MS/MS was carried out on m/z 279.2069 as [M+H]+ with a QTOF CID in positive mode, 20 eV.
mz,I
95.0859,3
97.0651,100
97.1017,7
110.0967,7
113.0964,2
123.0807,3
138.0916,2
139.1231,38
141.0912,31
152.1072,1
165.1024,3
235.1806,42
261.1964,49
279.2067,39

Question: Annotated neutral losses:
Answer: H2O (water) to 261.1964
Question: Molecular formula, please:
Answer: C16H26N2O2
Question: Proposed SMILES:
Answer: CC1OC(C)C(C(=O)NCC2(C#N)CCCCC2)C1C
